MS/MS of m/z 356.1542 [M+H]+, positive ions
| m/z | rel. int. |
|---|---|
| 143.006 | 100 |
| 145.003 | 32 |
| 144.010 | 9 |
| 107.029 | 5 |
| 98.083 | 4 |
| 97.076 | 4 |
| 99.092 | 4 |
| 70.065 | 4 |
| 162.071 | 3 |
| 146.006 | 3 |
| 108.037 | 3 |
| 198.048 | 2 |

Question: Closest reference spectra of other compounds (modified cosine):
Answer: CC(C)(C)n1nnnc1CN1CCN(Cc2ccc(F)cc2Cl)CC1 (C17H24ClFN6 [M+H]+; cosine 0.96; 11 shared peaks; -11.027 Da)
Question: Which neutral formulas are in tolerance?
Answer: C17H23ClFN3O2 (+1.8 ppm), C16H23FN3O3P (+2.3 ppm), C15H25N5OS2 (-8.8 ppm), C22H23ClFN (-9.5 ppm), C11H22FN5O7 (-9.6 ppm); 56 CHNOPSFCl formulas within 10 ppm
Question: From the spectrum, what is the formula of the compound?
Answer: C17H23ClFN3O2
Question: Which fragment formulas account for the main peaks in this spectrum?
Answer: 143.006 C7H5ClF+, 107.029 C7H4F+, 98.083 C5H10N2+
Question: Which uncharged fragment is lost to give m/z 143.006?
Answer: C10H19N3O2
Question: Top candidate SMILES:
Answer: c1(F)ccc(CN2CCN(CC(=O)N3CCOCC3)CC2)c(Cl)c1
Question: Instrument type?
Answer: Bruker timsTOF Pro 2
Question: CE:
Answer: 60 eV
Question: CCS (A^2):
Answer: 183.3
